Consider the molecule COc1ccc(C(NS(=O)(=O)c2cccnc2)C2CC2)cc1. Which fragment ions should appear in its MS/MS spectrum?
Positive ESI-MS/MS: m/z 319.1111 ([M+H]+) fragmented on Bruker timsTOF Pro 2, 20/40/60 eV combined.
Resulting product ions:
#peak_mz  norm. int.
161.0968  100
121.0653  20
91.0551  19
146.0730  18
319.1119  15
176.1077  13
159.0229  12
131.0494  11
129.0701  8
128.0626  6
119.0496  6
107.0497  6
78.0348  6
171.0229  5
103.0550  5
144.0576  5
105.0707  5
79.0423  4
127.0550  4
145.0648  4
CCS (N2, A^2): 171.9
